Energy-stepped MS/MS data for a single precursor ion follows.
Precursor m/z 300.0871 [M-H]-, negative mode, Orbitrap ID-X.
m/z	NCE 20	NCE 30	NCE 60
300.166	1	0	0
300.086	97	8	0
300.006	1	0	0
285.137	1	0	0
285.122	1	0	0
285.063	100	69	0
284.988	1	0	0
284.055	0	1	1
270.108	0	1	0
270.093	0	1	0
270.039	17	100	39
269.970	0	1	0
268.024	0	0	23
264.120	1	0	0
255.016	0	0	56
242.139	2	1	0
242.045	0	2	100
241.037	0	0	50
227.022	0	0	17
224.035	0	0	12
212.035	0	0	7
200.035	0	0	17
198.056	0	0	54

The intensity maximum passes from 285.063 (C15H11NO5-) at low energy to 242.045 (C13H8NO4-) at high energy.
Elemental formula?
C16H15NO5
Any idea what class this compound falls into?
Organoheterocyclic compounds > Quinolines and derivatives > Benzoquinolines
Annotated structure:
Oc1c(OC)c(OC)cc2c1c(=O)c1cccc(O)c1n2C
Compound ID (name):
1,5-dihydroxy-2,3-dimethoxy-10-methyl-9-acridone
Which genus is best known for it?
Glycosmis
